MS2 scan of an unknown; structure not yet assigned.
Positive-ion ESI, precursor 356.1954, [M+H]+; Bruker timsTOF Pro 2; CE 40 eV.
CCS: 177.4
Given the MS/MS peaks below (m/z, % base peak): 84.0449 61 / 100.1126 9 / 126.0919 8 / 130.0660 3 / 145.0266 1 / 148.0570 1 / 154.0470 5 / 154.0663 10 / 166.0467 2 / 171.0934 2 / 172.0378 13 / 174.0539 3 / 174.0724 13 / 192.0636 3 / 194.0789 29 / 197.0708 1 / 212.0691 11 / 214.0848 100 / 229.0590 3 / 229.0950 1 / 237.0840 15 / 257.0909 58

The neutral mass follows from [M+H]+ as 356.1954 - 1.0073 = 355.1881 Da.
Formula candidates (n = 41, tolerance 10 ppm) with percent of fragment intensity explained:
C18H24F3N3O +2.7 ppm, 91%
C16H21N9O +3.4 ppm, 89%
C12H26FN5O6 +4.0 ppm, 91%
Fragment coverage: C18H24F3N3O equals C12H26FN5O6. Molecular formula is C18H24F3N3O (+2.7 ppm, RDBE 7).
Formulas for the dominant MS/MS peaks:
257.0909 C12H12F3N2O+, loss of C6H13N
237.0840 C12H11F2N2O+, loss of C6H14FN
214.0848 C11H11F3N+, loss of C7H14N2O
172.0378 C8H5F3N+, loss of C10H20N2O
84.0449 C4H6NO+, loss of C14H19F3N2
Identified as CC(C)N(C(=O)NC1CCN(c2ccccc2C(F)(F)F)C1)C1CC1 (molecular formula C18H24F3N3O).
